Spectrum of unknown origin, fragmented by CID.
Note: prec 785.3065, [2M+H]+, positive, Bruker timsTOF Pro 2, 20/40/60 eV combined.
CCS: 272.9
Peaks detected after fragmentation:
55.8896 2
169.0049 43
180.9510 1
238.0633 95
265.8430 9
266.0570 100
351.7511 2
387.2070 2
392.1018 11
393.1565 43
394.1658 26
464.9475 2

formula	C20H25ClN2O4
smiles	O1CCN(C(=O)C2CCCN2C(=O)c2cc(Cl)ccc2OC)CC12CCC2
